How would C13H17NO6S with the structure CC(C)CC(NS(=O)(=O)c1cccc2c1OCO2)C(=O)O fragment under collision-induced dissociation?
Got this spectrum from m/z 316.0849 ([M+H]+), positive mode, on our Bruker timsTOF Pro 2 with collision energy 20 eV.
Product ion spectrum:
86.0980:59[C5H12N+] 136.0400:104 153.0659:67 184.9897:473 214.0179:209[C8H8NO4S+] 228.0343:83[C9H10NO4S+] 270.0795:999[C12H16NO4S+]
